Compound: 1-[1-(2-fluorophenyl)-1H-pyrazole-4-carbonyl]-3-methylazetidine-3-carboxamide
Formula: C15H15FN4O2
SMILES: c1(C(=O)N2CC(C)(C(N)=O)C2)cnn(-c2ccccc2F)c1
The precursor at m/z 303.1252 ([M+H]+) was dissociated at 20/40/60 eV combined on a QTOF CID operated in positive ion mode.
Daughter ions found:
189.047 999
303.126 107
134.041 107
122.041 71
95.030 36
107.030 33
161.051 32
162.036 32
114.034 31
141.045 28
133.045 26
CCS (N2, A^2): 170.9
